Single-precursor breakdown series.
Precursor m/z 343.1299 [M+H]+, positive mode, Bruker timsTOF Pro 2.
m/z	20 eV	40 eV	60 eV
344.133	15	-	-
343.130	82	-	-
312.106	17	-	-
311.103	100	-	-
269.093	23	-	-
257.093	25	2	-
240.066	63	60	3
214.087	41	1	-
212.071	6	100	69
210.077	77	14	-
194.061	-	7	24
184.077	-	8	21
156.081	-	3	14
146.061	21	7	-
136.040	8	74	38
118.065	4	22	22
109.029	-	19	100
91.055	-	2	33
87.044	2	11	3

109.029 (C6H5O2+) becomes the base peak at high energy, while 311.103 (C17H15N2O4+) holds that role at low energy.
Which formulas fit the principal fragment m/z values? 311.103 C17H15N2O4+, 269.093 C15H13N2O3+, 257.093 C14H13N2O3+, 240.066 C14H10NO3+, 214.087 C13H12NO2+, 212.071 C13H10NO2+, 210.077 C10H12NO4+, 194.061 C13H8NO+. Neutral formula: C18H18N2O5. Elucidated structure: COC(=O)CCNC(=O)c1occc1CN1C(=O)Cc2ccccc21.
